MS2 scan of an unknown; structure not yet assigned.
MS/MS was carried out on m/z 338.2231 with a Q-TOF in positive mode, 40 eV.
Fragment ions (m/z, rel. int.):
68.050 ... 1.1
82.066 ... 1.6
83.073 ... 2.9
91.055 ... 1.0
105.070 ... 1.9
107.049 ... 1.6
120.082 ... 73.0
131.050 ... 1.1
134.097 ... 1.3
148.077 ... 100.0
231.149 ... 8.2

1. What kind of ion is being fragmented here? [M+H]+
2. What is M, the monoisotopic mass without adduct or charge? 337.2154
3. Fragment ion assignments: 231.149 C14H19N2O+, 148.077 C9H10NO+, 120.082 C8H10N+
4. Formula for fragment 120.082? C8H10N+
5. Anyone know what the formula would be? C21H27N3O
6. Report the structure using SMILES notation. c1cc(C(=O)NC)ccc1CN1CCC(Nc2cccc(C)c2)CC1
7. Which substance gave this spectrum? N-methyl-4-({4-[(3-methylphenyl)amino]piperidin-1-yl}methyl)benzamide
